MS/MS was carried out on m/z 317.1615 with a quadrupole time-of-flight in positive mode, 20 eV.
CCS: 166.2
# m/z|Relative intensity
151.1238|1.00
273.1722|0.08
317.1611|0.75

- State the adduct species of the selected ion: [M+H]+
- Molecular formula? C16H20N4O3
- Moieties: carboxylic acid, amide, pyridine, pyrazole
- Best-matching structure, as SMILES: Cc1nn(C)c(C)c1CC(C)NC(=O)c1cccc(C(=O)O)n1
